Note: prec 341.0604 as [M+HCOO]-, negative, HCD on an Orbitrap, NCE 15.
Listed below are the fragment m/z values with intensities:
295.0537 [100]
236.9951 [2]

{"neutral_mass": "296.0620", "formula": "C10H11F3N2O5", "fragments": "295.0537 C10H10F3N2O5-", "class": "Pyrimidine 2-deoxyribonucleosides", "groups": "alcohol, pyrimidine, trifluoromethyl", "smiles": "O=c1[nH]c(=O)n(C2CC(O)C(CO)O2)cc1C(F)(F)F", "name": "Trifluridine"}
